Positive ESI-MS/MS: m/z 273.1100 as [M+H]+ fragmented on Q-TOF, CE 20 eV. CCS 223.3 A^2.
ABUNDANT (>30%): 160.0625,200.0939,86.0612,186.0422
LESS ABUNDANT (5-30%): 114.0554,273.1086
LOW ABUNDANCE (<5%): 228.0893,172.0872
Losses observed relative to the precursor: CH3NO (formamide (or NH3 + CO)) to 228.0893. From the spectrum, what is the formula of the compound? C12H12N6O2. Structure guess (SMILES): CC(C)(C(N)=O)c1nc(-c2ccc3[nH]nnc3c2)no1.
